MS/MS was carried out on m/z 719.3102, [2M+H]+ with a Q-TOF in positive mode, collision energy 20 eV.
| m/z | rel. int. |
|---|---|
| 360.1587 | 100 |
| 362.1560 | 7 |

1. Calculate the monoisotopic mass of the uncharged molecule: 359.1513
2. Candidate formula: C18H22ClN5O
